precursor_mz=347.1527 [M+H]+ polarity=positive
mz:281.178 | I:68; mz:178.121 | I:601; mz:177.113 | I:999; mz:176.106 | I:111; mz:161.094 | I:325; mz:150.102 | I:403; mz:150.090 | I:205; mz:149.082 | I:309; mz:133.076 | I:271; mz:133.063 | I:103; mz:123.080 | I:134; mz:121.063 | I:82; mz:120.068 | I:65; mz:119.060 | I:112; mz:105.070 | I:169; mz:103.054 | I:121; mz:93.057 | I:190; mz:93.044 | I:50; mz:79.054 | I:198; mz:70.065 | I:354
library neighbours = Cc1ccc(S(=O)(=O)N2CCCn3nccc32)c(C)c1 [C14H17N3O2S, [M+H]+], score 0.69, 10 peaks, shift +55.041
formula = C17H22N4O2S
fragments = 178.121 C9H14N4+, 177.113 C9H13N4+, 161.094 C9H11N3+, 150.102 C8H12N3+, 70.065 C4H8N+
groups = sulfonamide; benzene ring; pyrrolidine; pyrimidine
smiles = CCc1ccc(S(=O)(=O)NCc2nccc(N3CCCC3)n2)cc1
instrument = Orbitrap ID-X
collision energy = 60% (normalized)
